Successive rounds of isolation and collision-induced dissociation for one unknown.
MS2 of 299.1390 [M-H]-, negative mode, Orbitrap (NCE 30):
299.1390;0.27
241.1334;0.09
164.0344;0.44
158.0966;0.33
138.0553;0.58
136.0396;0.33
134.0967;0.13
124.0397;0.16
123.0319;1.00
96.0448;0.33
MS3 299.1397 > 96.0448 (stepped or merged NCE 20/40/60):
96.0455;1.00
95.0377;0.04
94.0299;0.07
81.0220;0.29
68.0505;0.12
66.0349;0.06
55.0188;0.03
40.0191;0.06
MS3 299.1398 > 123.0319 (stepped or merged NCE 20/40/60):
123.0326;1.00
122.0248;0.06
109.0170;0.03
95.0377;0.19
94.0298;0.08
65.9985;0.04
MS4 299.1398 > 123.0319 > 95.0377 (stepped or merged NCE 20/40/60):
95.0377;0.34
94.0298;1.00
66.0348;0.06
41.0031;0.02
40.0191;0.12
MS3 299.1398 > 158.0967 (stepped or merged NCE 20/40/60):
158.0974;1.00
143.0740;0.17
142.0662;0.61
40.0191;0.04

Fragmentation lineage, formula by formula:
C17H19N2O3- -(C12H13NO2)-> C5H6NO-
C17H19N2O3- -(C11H14NO)-> C6H5NO2- -(CO)-> C5H5NO-
C17H19N2O3- -(C6H7NO3)-> C11H12N-
FORMULA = C17H20N2O3
SMILES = Cc1[nH]ccc(=O)c1OCC(=O)Nc1ccc(C(C)C)cc1
